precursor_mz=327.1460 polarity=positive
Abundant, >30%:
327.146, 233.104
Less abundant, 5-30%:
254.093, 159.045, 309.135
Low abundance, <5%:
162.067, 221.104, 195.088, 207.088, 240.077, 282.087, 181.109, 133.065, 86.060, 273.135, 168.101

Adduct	[M+H]+
Formula	C17H18N4O3
Precursor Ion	C17H19N4O3+
Smiles	c1c(NC(=O)C2=Cc3ccccc3OC2)cnn1CC(=O)N(C)C
Instrument	Bruker timsTOF Pro 2
Collision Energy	20 eV
Ccs	186.0
